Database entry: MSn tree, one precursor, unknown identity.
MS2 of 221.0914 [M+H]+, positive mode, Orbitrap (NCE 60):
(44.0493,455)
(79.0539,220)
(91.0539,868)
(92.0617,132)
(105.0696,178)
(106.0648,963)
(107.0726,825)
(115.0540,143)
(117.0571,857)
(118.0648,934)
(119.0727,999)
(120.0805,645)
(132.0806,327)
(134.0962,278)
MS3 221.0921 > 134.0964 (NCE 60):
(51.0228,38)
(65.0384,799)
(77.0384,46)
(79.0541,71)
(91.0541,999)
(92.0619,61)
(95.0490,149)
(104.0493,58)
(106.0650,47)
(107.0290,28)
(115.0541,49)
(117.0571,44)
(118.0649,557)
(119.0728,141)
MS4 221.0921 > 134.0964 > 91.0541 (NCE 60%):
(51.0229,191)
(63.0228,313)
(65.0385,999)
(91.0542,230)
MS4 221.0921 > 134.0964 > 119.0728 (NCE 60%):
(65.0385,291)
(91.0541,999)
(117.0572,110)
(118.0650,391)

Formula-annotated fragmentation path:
C11H13N2O3+ -(C2HNO3)-> C9H12N+ -(C2H5N)-> C7H7+
C11H13N2O3+ -(C2HNO3)-> C9H12N+ -(CH3)-> C8H9N+
{"formula": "C11H12N2O3", "smiles": "Cc1cc(C(=O)O)ccc1N1CCNC1=O"}
